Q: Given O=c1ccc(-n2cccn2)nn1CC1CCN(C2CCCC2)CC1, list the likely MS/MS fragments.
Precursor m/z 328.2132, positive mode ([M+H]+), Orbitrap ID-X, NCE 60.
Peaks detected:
Ion m/z,rel_int
56.0492,21
69.0695,97
81.0695,25
98.0961,1000
163.0615,38
166.1591,191
175.0616,33
